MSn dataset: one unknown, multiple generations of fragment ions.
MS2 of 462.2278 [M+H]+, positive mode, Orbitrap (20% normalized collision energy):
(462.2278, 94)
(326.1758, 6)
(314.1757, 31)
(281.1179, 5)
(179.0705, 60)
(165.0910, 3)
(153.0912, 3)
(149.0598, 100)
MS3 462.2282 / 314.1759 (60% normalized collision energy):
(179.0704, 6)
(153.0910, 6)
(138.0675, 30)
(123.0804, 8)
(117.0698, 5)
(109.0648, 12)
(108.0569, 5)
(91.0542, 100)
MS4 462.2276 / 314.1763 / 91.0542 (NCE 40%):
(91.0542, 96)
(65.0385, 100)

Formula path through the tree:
C28H32NO5+, minus C9H8O2 gives C19H24NO3+, minus C12H17NO3 gives C7H7+
{"formula": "C28H31NO5", "smiles": "COc1cc(C(=O)N(CCCc2ccccc2)Cc2ccc(CC(=O)O)cc2)cc(OC)c1C"}
